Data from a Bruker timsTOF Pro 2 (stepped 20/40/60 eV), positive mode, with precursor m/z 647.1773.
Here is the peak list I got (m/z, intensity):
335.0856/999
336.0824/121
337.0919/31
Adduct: [2M+Na]+
Formula: C14H17FN2O3S
Precursor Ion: C28H34F2N4NaO6S2+
Smiles: CC1(CO)CCCC1NS(=O)(=O)c1cccc(F)c1C#N
Name: 2-cyano-3-fluoro-N-[2-(hydroxymethyl)-2-methylcyclopentyl]benzene-1-sulfonamide
